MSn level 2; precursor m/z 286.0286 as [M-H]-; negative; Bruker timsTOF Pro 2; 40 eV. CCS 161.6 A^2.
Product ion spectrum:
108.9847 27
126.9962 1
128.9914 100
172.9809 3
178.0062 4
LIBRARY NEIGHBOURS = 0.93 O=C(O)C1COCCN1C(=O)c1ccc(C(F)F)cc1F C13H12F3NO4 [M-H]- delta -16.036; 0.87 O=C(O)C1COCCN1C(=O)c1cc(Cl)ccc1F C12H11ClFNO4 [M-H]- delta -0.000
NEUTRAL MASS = 287.0361
FORMULA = C12H11ClFNO4
SMILES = O=C(O)C1COCCN1C(=O)c1ccc(Cl)cc1F
